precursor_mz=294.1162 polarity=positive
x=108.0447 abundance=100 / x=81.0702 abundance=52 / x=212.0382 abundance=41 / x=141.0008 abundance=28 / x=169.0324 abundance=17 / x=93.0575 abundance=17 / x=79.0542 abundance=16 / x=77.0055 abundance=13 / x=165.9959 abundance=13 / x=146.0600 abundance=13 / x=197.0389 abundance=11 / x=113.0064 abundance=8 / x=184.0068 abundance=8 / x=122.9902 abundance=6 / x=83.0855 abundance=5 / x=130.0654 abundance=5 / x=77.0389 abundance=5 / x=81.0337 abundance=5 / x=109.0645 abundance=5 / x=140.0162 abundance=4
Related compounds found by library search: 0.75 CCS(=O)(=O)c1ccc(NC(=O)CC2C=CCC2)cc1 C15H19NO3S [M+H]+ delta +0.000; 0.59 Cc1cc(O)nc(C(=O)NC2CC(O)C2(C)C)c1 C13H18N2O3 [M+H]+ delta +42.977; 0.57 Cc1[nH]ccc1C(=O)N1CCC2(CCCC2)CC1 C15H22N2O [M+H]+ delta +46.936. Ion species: [M+H]+. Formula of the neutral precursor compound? C15H19NO3S. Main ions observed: 212.0382 C9H10NO3S+; 169.0324 C8H9O2S+; 141.0008 C6H5O2S+; 108.0447 C6H6NO+; 81.0702 C6H9+. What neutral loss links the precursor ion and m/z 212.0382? C6H10. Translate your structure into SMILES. CCS(=O)(=O)c1ccc(NC(=O)C2CC=CCC2)cc1. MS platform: Bruker timsTOF Pro 2. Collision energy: 40 eV. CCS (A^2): 175.3.
